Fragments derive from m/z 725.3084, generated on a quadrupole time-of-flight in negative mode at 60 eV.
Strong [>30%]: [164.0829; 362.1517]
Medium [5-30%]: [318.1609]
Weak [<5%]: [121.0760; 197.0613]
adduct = [2M-H]-
formula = C21H21N3O3
precursor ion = C42H41N6O6-
fragments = 362.1517 C21H20N3O3-; 318.1609 C20H20N3O-; 197.0613 C13H9O2-; 164.0829 C8H10N3O-
smiles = c1(C(=O)NC(CC(=O)O)c2ccc3ccccc3c2)cnn2c1CCCC2
